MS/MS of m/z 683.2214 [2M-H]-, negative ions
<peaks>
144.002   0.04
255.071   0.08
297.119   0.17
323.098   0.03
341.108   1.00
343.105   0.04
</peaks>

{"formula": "C16H20ClFN2O3", "fragments": "144.002 C6H4ClFN-", "smiles": "CCC(C(=O)O)N1CCC(C(=O)Nc2ccc(F)c(Cl)c2)CC1", "instrument": "Bruker timsTOF Pro 2", "collision_energy": "20/40/60 eV combined", "ccs": "252.2"}
